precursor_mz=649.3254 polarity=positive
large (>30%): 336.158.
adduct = [2M+Na]+
formula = C19H23NO3
fragments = 336.158 C19H23NNaO3+
instrument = Bruker timsTOF Pro 2
collision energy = stepped 20/40/60 eV
ccs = 258.4
